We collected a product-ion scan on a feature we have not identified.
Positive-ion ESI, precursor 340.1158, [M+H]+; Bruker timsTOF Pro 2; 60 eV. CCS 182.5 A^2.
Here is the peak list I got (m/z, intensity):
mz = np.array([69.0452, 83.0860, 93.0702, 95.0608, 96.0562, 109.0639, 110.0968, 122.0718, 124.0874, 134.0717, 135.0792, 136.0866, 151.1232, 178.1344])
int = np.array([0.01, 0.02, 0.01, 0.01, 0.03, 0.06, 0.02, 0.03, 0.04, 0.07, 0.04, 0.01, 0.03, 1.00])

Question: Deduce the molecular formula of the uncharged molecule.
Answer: C15H21N3O2S2
Question: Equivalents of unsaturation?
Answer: 7
Question: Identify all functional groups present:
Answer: aniline nitrogen; sulfonamide; thiophene; pyrazole
Question: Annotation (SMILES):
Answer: Cc1csc(S(=O)(=O)Nc2cc(C3CCCCC3)nn2C)c1
Question: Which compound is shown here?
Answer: N-(3-cyclohexyl-1-methyl-1H-pyrazol-5-yl)-4-methylthiophene-2-sulfonamide
